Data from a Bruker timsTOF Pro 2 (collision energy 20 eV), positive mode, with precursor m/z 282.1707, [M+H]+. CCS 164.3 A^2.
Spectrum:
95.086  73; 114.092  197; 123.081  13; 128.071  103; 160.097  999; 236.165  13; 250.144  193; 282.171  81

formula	C15H23NO4
smiles	COCC1(C(=O)O)CCCN1C(=O)CC1=CCCCC1
